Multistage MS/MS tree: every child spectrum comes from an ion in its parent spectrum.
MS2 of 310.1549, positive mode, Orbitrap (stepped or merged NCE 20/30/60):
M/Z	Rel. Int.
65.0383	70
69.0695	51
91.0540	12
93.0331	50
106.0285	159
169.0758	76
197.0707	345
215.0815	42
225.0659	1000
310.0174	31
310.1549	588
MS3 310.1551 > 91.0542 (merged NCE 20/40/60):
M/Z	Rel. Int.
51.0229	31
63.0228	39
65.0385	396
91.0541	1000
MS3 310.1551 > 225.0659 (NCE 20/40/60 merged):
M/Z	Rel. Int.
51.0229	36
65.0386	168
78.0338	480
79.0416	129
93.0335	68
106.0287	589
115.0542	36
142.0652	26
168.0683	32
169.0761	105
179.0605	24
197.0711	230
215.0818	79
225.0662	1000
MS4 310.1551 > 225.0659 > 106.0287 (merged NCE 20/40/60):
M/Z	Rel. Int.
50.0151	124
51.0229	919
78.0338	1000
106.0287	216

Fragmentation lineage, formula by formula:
C18H20N3O2+ -(C5H11N)-> C13H9N2O2+ -(C7H5NO)-> C6H4NO+
Question: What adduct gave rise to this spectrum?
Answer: [M+H]+
Question: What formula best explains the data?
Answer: C18H19N3O2
Question: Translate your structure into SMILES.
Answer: C1CCCCN1C(=O)c1cccc(NC(=O)c2ccncc2)c1
Question: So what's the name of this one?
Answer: N-[3-(1-piperidinylcarbonyl)phenyl]isonicotinamide
